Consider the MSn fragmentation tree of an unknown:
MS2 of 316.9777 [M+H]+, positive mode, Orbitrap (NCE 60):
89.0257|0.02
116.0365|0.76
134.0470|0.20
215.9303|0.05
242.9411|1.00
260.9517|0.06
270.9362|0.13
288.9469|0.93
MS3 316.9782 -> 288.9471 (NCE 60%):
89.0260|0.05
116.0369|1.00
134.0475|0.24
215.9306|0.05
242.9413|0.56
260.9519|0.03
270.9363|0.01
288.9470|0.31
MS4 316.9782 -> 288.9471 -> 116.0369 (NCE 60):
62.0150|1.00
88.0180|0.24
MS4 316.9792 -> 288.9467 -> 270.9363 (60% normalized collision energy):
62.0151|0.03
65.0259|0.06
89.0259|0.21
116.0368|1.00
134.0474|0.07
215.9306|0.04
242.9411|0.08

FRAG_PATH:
C10H10IN2O2+ -(C2H4)-> C8H6IN2O2+ -(CH2IO2)-> C7H4N2+
C10H10IN2O2+ -(C2H4)-> C8H6IN2O2+ -(H2O)-> C8H4IN2O+
{"formula": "C10H9IN2O2", "smiles": "CCOC(=O)c1cccn2c(I)cnc12"}
